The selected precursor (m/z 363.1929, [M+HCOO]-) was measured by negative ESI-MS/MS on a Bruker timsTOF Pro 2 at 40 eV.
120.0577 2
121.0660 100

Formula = C18H26N2O3
Fragments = 121.0660 C8H9O-
Smiles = c1c(C)cc(C)cc1OCCNC(=O)CCNC(=O)C1CC1C
